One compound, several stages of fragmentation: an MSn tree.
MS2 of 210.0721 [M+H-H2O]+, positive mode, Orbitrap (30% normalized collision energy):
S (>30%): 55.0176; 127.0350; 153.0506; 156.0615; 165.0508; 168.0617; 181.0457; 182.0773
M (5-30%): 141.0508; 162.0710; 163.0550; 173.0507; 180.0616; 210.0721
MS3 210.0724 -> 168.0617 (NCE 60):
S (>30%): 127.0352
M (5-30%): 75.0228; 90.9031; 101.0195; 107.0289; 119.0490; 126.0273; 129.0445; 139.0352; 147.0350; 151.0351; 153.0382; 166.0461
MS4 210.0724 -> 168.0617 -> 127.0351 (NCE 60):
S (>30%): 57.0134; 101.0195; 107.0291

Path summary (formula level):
C11H10F2NO+ -(C2H2O)-> C9H8F2N+ -(C2H3N)-> C7H5F2+
Question: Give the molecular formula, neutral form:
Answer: C11H11F2NO2
Question: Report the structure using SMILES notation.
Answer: O=C(O)C1CNCC1c1ccc(F)cc1F
Question: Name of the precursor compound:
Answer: (3S,4R)-4-(2,4-DIFLUOROPHENYL)PYRROLIDINE-3-CARBOXYLIC ACID
